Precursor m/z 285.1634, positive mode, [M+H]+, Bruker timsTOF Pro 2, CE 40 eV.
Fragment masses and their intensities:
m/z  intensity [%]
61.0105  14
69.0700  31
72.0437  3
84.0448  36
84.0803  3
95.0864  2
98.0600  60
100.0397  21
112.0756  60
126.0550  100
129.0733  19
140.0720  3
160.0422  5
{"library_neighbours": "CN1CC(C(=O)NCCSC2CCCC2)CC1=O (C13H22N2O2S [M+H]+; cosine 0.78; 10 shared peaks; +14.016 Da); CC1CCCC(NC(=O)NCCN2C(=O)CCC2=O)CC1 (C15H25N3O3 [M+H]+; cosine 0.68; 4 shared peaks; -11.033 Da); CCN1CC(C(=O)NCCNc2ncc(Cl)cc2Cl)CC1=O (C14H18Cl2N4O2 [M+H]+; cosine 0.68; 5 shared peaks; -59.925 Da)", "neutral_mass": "284.1558", "formula": "C14H24N2O2S", "name": "N-[2-(cyclopentylsulfanyl)ethyl]-1-ethyl-5-oxopyrrolidine-3-carboxamide", "smiles": "C1CCC(SCCNC(=O)C2CC(=O)N(CC)C2)C1"}
